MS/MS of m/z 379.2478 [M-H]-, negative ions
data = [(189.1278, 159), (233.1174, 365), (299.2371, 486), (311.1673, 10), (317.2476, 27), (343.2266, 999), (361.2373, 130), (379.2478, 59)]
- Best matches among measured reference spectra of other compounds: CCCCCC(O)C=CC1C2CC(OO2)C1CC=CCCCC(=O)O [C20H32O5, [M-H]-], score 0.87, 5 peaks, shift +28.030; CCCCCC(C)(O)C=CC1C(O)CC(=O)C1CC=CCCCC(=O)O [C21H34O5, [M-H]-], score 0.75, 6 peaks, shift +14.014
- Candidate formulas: C16H29FN10 (-2.6 ppm), C22H36O5 (-3.1 ppm), C18H32N6O3 (+3.9 ppm), C16H34F2N6S (+4.5 ppm); 13 CHNOPSFCl formulas within 5 ppm
- Which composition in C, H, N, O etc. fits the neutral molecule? C22H36O5
- Ontology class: Fatty Acyls / Fatty acids and conjugates
- functional_groups: carboxylic acid, ketone, alcohol
- SMILES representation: C(=O)(O)C=CCCCCC1C(=O)CC(O)C1C=CC(O)CC(C)CCCC
- Which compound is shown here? Limaprost
- Which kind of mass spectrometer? Orbitrap ID-X
- Collision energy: NCE 15%
